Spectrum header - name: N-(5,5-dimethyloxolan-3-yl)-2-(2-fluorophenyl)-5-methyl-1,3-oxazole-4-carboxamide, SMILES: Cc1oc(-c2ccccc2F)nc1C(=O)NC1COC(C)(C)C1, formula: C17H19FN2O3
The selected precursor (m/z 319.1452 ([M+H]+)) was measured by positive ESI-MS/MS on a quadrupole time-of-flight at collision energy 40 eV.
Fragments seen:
79.0550 26
81.0708 73
134.0408 345
162.0361 151
176.0516 153
204.0462 999
217.0782 49
222.0573 71
